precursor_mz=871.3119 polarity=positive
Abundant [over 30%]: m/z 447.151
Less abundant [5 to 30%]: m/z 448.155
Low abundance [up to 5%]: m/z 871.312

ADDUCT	[2M+Na]+
FORMULA	C21H23F3N2O4
PRECURSOR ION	C42H46F6N4NaO8+
INSTRUMENT	Bruker timsTOF Pro 2
COLLISION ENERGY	20/40/60 eV combined
CCS	285.4
